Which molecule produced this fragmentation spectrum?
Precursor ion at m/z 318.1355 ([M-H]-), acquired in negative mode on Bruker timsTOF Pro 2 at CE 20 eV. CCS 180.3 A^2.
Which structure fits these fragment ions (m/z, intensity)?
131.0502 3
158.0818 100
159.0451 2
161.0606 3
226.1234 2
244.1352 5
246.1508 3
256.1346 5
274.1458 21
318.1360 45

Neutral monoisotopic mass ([M-H]-): 318.1355 + 1.0073 = 319.1428 Da
Q: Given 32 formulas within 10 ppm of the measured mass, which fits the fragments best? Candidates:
C10H21N7O3S +0.4 ppm, 98%
C8H23FN5O5P +2.2 ppm, 100%
C17H21NO5 +2.5 ppm, 100%
C15H18FN5O2 -5.3 ppm, 98%
C11H22N5O4P +5.8 ppm, 98%
Result: C17H21NO5 (+2.5 ppm, RDBE 8). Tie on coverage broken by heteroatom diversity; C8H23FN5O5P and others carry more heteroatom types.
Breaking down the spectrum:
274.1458 C16H20NO3-, loss of carbon dioxide (CO2)
256.1346 C16H18NO2-, loss of CH2O3
244.1352 C15H18NO2-, loss of C2H2O3
161.0606 C10H9O2-, loss of C7H11NO3
158.0818 C7H12NO3-, loss of C10H8O2
Pieces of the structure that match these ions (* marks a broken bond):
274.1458 *CN(C(=O)CC1OCc2ccccc21)C1CCOCC1
161.0606 *C(=O)CC1OCc2ccccc21
158.0818 *N(CC(=O)O)C1CCOCC1
Spectrum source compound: O=C(O)CN(C(=O)CC1OCc2ccccc21)C1CCOCC1, C17H21NO5.
